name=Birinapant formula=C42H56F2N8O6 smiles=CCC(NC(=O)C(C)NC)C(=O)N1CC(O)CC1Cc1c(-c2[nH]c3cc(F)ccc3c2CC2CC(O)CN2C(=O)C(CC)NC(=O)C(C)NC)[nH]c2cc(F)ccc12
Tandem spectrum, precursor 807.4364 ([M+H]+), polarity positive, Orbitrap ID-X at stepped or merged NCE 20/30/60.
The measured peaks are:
Peak | m/z | int | label
:--- | :--- | :--- | :---
1 | 58.0649 | 986 | C3H8N+
2 | 68.0491 | 275 | C4H6N+
3 | 80.0490 | 63 | C5H6N+
4 | 82.0648 | 46 | C5H8N+
5 | 86.0597 | 999 | C4H8NO+
6 | 100.0754 | 64 | C5H10NO+
7 | 143.1177 | 136 | C7H15N2O+
8 | 148.0555 | 125 | C9H7FN+
9 | 171.1128 | 108 | C8H15N2O2+
10 | 233.1084 | 48 | C13H14FN2O+
11 | 235.1238 | 58 | C13H16FN2O+
12 | 295.1050 | 45 | 
13 | 297.1201 | 131 | C18H15F2N2+
14 | 382.1730 | 101 | C22H22F2N3O+
15 | 467.2254 | 190 | C26H29F2N4O2+
16 | 637.3307 | 74 | C34H43F2N6O4+
